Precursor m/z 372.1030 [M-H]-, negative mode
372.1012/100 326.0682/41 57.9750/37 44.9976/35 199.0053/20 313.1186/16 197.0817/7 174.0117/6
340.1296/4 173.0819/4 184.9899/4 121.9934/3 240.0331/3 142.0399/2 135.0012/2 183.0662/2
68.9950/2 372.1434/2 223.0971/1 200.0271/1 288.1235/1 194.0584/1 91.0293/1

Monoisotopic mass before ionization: 373.1110
Formula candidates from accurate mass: C19H15N7S (-1.8 ppm), C10H23N5O6S2 (+3.5 ppm), C13H20ClN7O2S (+4.0 ppm), C11H13F6N7O (+4.6 ppm); 54 CHNOPSFCl formulas within 5 ppm
Which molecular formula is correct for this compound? C19H15N7S
Elemental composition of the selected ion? C19H14N7S-
Name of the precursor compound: N-[5-methyl-2-(3-methylphenyl)-[1,2,4]triazolo[1,5-a]pyrimidin-7-yl]-2,1,3-benzothiadiazol-4-amine
What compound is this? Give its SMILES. Cc1cccc(-c2nc3nc(C)cc(Nc4cccc5nsnc45)n3n2)c1
Instrument: Orbitrap ID-X
Energy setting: merged NCE 20/60
